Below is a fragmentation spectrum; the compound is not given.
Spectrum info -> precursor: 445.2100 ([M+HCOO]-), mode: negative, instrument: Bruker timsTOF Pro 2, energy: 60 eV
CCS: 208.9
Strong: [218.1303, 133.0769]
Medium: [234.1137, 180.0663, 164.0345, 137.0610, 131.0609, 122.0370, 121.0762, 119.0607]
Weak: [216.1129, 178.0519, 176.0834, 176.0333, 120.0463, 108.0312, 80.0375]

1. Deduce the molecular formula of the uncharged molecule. C21H28N4O4
2. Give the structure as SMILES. COc1cc(OC)cc(C(=O)NCC2CCn3ncc(C(=O)NC(C)C)c3C2)c1
